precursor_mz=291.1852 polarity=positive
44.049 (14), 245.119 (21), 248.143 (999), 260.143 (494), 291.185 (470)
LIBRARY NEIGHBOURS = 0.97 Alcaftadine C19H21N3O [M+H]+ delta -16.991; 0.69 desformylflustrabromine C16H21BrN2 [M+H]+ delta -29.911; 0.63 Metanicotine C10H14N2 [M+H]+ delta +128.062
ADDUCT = [M+H]+
CANDIDATE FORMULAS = C12H23F5N2 (-0.7 ppm), C12H26N4O2S (+1.0 ppm), C20H22N2 (-1.3 ppm), C7H21F3N8O (-3.9 ppm); 5 CHNOPSFCl formulas within 5 ppm
FORMULA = C20H22N2
PRECURSOR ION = C20H23N2+
FRAGMENTS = 260.143 C19H18N+, 248.143 C18H18N+
RDBE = 11
NAME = Azatadine
SMILES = CN1CCC(=C2c3ccccc3CCc3cccnc32)CC1
INSTRUMENT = Orbitrap ID-X
COLLISION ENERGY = 20% (normalized)
